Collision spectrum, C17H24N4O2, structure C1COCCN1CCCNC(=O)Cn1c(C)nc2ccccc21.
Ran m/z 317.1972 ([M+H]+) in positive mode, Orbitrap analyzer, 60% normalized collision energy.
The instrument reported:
(145.076;100) [C9H9N2+]; (173.071;72) [C10H9N2O+]; (202.097;62) [C11H12N3O+];
(128.107;21) [C7H14NO+]; (100.076;19) [C5H10NO+]; (146.084;18) [C9H10N2+];
(133.076;13) [C8H9N2+]; (92.049;4); (230.129;4) [C13H16N3O+];
(58.065;3) [C3H8N+]; (131.060;2) [C8H7N2+]; (70.065;2) [C4H8N+]
